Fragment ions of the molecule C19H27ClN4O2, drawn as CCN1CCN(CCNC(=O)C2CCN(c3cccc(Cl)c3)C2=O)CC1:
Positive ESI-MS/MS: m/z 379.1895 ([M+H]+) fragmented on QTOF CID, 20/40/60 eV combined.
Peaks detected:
- high: 379.1908, 265.0749, 221.0486
- mid: 158.1659, 141.1392, 222.0411, 194.0385
- low: 115.1234, 84.0810, 112.0760
